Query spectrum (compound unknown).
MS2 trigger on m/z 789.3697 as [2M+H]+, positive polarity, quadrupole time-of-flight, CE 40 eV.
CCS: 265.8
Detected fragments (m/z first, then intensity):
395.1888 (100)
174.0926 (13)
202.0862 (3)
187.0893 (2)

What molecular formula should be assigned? C22H23FN4O2. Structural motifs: amide, tertiary amine, benzene ring, aryl fluoride. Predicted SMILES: CC(=O)N1Cc2ccccc2CC1c1nc(-c2ccc(F)c(CN(C)C)c2)no1.
